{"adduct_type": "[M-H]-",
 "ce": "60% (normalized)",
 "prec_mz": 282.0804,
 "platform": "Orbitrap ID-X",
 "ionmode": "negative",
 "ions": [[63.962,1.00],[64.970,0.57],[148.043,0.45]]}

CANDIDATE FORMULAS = C13H17NO4S (-0.5 ppm), C8H18ClN5O2S (+2.5 ppm), C10H18FNO5S (-4.6 ppm); 13 CHNOPSFCl formulas within 5 ppm
FORMULA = C13H17NO4S
PRECURSOR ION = C13H16NO4S-
FRAGMENTS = 148.043 C5H10NO2S-, 64.970 HO2S-, 63.962 O2S-
SMILES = Cc1ccc(C(=O)O)cc1S(=O)(=O)N1CCCCC1
